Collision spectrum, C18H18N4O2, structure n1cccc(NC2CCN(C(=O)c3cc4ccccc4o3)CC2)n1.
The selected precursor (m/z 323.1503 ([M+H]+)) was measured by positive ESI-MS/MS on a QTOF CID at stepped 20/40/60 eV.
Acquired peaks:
strong (>30%): 145.029 [C9H5O2+] 323.151 [C18H19N4O2+]
medium (5-30%): 89.039 [C7H5+] 228.102 [C14H14NO2+]
weak (<5%): 96.056 [C4H6N3+] 205.109 [C10H13N4O+] 305.140 [C18H17N4O+]
CCS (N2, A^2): 174.7
